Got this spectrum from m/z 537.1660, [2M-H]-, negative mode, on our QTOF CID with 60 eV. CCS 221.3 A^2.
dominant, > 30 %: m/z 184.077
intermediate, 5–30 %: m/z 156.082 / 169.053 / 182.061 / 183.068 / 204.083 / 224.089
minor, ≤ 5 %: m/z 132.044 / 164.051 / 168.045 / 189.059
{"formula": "C13H13F2NO3", "groups": "carboxylic acid, amide, benzene ring", "smiles": "CC1(C(=O)Nc2cccc(CC(=O)O)c2)CC1(F)F"}
